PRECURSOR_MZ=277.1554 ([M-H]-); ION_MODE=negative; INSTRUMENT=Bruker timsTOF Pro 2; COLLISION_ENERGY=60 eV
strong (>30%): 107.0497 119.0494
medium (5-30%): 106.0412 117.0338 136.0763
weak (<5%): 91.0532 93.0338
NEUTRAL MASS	278.1630
FORMULA	C15H22N2O3
PRECURSOR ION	C15H21N2O3-
FRAGMENTS	136.0763 C8H10NO-; 119.0494 C8H7O-; 117.0338 C8H5O-; 107.0497 C7H7O-; 106.0412 C7H6O-
SMILES	O=C(NCCc1ccccc1O)NC1CCCOCC1
NAME	3-[2-(2-hydroxyphenyl)ethyl]-1-(oxepan-4-yl)urea
